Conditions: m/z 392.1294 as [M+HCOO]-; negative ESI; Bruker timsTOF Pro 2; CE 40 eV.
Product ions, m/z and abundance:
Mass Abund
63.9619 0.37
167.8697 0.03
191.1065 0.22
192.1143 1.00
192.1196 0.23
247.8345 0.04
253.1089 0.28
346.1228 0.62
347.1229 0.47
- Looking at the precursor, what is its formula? C18H22N3O5S-
- Assign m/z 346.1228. C17H20N3O3S-
- What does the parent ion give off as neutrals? CH2O2 (formic acid from the adduct) to 346.1228
- Candidate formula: C17H21N3O3S
- Rings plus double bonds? 9
- Structural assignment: O=C(NC1CCN(S(=O)(=O)Cc2ccccc2)CC1)c1cc[nH]c1
